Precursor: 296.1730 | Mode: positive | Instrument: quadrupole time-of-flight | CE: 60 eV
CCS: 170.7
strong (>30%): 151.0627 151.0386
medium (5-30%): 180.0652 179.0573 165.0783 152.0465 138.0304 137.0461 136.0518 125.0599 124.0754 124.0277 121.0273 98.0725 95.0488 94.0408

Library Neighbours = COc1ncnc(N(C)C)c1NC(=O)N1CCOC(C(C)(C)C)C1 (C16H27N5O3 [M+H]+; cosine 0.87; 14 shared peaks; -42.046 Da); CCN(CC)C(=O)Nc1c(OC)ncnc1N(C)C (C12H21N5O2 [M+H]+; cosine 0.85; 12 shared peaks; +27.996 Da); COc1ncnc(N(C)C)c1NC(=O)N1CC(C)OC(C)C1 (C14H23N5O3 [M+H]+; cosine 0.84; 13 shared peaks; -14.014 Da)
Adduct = [M+H]+
Formula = C13H21N5O3
Smiles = C(C)C1(O)CN(C(=O)Nc2c(OC)ncnc2N(C)C)C1
